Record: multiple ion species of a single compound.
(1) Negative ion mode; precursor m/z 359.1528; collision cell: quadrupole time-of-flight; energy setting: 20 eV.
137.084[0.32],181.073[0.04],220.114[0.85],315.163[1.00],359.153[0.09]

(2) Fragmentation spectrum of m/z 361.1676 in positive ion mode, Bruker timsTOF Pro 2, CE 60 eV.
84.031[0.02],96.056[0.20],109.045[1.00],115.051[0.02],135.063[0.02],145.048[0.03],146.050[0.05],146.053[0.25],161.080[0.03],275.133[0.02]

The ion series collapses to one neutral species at 360.1601 from 359.1528 as [M-H]-, 360.1603 from 361.1676 as [M+H]+.
- What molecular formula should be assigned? C18H21FN4O3
- Can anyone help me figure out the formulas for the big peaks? from the [M-H]- precursor, 315.163 C17H20FN4O-; 220.114 C13H15FNO-; 181.073 C7H9N4O2-; 137.084 C6H9N4-
- Inferred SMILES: c1(F)cccc(CC(C)CC(=O)N2Cc3nnc(C)n3CC2C(=O)O)c1
- Identify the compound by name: 7-[4-(3-fluorophenyl)-3-methylbutanoyl]-3-methyl-5H,6H,7H,8H-[1,2,4]triazolo[4,3-a]pyrazine-6-carboxylic acid
